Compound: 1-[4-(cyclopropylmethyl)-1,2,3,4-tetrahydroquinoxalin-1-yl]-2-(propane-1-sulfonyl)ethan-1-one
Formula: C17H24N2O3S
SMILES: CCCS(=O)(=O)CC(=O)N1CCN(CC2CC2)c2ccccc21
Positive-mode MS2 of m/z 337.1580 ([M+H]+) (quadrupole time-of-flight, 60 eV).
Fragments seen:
peak_mz = { 92.050, 93.058, 106.065, 107.062, 118.064, 119.063, 130.065, 131.064, 132.070, 133.076, 135.092, 145.077, 146.084, 147.092, 159.092, 171.092, 173.108, 175.087, 187.087, 187.123 };
ab = { 10, 11, 10, 9, 12, 25, 7, 14, 29, 100, 15, 17, 15, 73, 31, 7, 13, 53, 10, 22 };
annotation = ["C6H6N+", "C6H7N+", "C7H8N+", "", "C8H8N+", "", "C9H8N+", "", "C8H8N2+", "C8H9N2+", "C8H11N2+", "C9H9N2+", "C9H10N2+", "C9H11N2+", "C10H11N2+", "C11H11N2+", "C11H13N2+", "C10H11N2O+", "C11H11N2O+", "C12H15N2+"]
Collision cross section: 174.7
